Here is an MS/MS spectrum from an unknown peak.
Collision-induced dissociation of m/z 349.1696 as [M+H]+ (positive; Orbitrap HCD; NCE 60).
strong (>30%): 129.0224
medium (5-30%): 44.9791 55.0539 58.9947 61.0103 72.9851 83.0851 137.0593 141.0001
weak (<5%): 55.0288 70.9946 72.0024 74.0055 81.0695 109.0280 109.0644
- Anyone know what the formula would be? C17H24N4O2S
- Putative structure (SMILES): c1(SCCOc2ccc(OCC)cc2)nnnn1C1CCCCC1
